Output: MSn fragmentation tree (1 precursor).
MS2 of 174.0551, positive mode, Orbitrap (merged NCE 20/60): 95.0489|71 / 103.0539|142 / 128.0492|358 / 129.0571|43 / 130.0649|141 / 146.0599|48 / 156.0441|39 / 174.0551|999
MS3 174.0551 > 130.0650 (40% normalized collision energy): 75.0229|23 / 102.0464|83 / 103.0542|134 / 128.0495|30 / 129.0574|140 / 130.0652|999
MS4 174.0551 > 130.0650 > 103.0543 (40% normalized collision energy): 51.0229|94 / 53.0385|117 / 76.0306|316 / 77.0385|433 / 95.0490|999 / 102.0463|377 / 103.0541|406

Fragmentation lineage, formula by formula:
C10H8NO2+ -(CO2)-> C9H8N+ -(CHN)-> C8H7+
adduct: [M+H]+
formula: C10H7NO2
smiles: O=C(O)c1cccc2ccncc12
name: Isoquinoline-8-carboxylic acid
